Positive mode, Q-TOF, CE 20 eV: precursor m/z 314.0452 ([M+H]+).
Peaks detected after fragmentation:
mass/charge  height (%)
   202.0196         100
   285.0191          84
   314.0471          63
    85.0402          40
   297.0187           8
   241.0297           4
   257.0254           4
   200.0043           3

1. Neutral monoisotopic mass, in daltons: 313.0385
2. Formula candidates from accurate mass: C13H13Cl2N3O2 (-1.8 ppm), C8H15ClF3NO4S (+5.4 ppm), C11H12ClN5O2S (-6.7 ppm), C6H15ClF2N3O5P (-8.5 ppm), C11H14ClF2NO3S (+9.0 ppm); 75 CHNOPSFCl formulas within 10 ppm
3. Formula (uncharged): C13H13Cl2N3O2
4. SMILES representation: O=C1NCC(C(=O)N2CCc3c(ccc(Cl)c3Cl)C2)N1
